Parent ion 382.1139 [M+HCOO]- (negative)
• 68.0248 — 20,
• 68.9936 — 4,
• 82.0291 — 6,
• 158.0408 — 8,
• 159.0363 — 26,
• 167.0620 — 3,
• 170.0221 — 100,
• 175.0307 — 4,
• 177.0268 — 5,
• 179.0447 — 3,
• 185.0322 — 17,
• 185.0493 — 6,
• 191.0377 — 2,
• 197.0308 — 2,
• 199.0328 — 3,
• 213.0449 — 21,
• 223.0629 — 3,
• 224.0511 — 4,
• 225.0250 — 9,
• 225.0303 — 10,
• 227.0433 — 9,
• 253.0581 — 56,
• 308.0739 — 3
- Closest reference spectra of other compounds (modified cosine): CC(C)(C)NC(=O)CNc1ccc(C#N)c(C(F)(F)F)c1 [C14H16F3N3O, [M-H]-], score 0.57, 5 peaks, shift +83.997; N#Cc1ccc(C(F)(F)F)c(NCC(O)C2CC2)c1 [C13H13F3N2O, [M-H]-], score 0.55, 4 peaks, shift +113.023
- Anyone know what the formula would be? C15H14F3N5O
- Assign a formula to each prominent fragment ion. 227.0433 C10H6F3N2O-; 223.0629 C12H7N4O-; 185.0322 C8H4F3N2-; 177.0268 C9H3F2N2-; 170.0221 C8H3F3N-; 159.0363 C9H4FN2-; 82.0291 C4H4NO-; 68.0248 C2H2N3-
- Structure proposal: C1N(c2ccc(C(F)(F)F)c(C#N)c2)CCC1(O)Cn1ccnn1
- Which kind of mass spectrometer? Bruker timsTOF Pro 2
- Energy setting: 40 eV
- CCS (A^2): 180.9
